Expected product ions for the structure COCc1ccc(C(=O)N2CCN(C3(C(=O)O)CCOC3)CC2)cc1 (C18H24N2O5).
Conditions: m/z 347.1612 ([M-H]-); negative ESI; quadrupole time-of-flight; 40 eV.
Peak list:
intense [above 30% of base peak]: 82.0668, 190.0877, 273.1617
moderate [5-30%]: 94.0665, 121.0649, 163.0765, 164.0714, 204.1033, 218.1182, 233.1295
faint [below 5%]: 176.0713, 230.1189
